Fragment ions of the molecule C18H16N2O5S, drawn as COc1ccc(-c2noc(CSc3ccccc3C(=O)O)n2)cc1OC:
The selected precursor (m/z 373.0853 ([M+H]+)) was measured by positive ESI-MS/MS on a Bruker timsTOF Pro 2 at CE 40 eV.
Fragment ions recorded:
[77.0389, 10]|[79.0548, 4]|[94.0417, 3]|[109.0110, 4]|[109.0652, 4]|[111.0263, 13]|[121.0107, 5]|[122.0365, 10]|[123.0273, 17]|[137.0060, 94]|[137.0600, 16]|[139.0214, 40]|[149.0063, 22]|[152.0710, 5]|[153.0012, 20]|[167.0164, 74]|[169.0107, 4]|[177.0660, 19]|[179.0821, 100]|[191.0811, 10]
